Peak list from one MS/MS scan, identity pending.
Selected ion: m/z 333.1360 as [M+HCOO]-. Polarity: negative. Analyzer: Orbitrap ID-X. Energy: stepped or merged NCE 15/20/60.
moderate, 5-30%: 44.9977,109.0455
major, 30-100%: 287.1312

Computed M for [M+HCOO]-: 333.1360 - 44.9982 = 288.1378
Candidates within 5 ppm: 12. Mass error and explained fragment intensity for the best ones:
C18H16N4 +1.0 ppm, 96%
C15H25FS2 -1.3 ppm, 100%
C14H21FO5 +1.7 ppm, 100%
C8H14F2N10 +2.4 ppm, 100%
C15H17FN4O -2.9 ppm, 100%
C15H17FN4O and C15H25FS2 explain the fragments about equally well. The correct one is C15H17FN4O (-2.9 ppm, RDBE 9).
Key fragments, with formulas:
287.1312 C15H16FN4O-, loss of formic acid from the adduct (CH2O2)
109.0455 C7H6F-, loss of C9H12N4O3
Fragment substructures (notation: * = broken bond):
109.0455 *Cc1ccc(F)cc1
Identity: 2-(4-fluorophenyl)-N-{2-methyl-5H,6H,7H,8H-[1,2,4]triazolo[1,5-a]pyridin-6-yl}acetamide, C15H17FN4O, structure Cc1nc2n(n1)CC(NC(=O)Cc1ccc(F)cc1)CC2.
